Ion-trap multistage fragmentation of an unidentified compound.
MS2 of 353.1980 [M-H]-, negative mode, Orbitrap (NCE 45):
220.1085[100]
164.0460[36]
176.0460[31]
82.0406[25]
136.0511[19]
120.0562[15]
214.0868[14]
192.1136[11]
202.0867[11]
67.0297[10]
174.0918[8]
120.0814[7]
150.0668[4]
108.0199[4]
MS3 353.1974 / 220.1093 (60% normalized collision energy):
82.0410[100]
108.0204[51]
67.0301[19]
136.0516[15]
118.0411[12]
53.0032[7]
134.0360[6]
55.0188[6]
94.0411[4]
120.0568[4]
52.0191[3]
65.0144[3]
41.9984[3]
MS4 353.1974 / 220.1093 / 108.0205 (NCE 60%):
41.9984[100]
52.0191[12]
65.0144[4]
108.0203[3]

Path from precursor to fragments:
C20H25N4O2-, minus C9H11N gives C11H14N3O2-, minus C7H12O gives C4H2N3O-
{"formula": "C20H26N4O2", "smiles": "Cc1cccc(N2CC(C(=O)Nc3ccnn3C(C)(C)C)CC2=O)c1C"}
